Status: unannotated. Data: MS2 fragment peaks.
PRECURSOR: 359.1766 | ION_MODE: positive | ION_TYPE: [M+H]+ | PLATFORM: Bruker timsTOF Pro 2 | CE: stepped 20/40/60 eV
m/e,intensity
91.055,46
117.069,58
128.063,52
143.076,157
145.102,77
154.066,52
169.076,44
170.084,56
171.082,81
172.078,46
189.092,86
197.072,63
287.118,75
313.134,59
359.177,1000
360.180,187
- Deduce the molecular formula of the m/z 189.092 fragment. C12H13O2+
- Name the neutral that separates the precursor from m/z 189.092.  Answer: C11H10N2
- Key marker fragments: 91.055 = benzyl/tropylium
- Best-fit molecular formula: C23H22N2O2
- Please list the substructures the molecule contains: amide, benzene ring, pyridine
- Enter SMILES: O=C(Nc1cccc(-c2ccncc2)c1)c1cccc(C2CCCOC2)c1
